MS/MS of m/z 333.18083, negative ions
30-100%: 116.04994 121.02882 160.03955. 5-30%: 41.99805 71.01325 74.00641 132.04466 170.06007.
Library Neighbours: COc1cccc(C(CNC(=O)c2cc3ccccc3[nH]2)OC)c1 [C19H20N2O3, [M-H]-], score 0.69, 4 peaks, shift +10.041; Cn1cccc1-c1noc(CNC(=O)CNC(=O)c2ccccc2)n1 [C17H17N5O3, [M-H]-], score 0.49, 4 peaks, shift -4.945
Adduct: [M-H]-
Neutral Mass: 334.1893
Candidate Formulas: C11H23FN8O3 (+1.2 ppm), C18H29ClF2O (+1.8 ppm), C18H26N2O4 (-3.4 ppm), C16H25F3N2O2 (+3.9 ppm); 13 CHNOPSFCl formulas within 5 ppm
Formula: C18H26N2O4
Groups: carboxylic acid; amide; benzene ring
Smiles: CCCN(CCC)C(=O)C(CCC(=O)O)NC(=O)c1ccccc1
Name: proglumide
Instrument: Orbitrap ID-X
Collision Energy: 60% (normalized)
